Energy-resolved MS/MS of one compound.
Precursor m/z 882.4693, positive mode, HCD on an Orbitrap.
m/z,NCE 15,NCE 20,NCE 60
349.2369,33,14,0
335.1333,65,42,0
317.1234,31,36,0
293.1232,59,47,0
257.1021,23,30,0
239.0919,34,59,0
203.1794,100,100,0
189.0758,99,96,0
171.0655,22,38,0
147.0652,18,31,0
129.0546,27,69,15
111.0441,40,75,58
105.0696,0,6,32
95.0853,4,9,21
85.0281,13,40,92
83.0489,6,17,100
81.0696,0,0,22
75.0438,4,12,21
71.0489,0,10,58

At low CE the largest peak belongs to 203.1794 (C15H23+); by high CE, 83.0489 (C5H7O+) is largest.
ADDUCT: [M+NH4]+
FRAGMENTS: 349.2369 C21H33O4+, 335.1333 C14H23O9+, 317.1234 C14H21O8+, 293.1232 C12H21O8+, 257.1021 C12H17O6+, 239.0919 C12H15O5+, 203.1794 C15H23+, 189.0758 C8H13O5+
FORMULA: C41H68O19
CLASS: Terpene glycosides
SMILES: C=CC(C)(O)CCC=C(C)CCC=C(C)COC1OC(C)C(OC2OC(C)C(OC3OC(C)C(OC4OC(C)C(OC(C)=O)C(O)C4O)C(O)C3O)C(O)C2O)C(O)C1O
